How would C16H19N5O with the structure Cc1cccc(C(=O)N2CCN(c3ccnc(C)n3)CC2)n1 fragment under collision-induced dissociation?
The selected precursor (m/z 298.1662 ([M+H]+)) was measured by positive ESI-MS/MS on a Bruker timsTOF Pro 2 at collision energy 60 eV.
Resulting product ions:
Tall	92.050
Medium	65.039; 119.061
Short	69.045; 95.061; 131.073; 132.082; 136.088; 159.091; 163.087; 189.103
CCS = 176.0
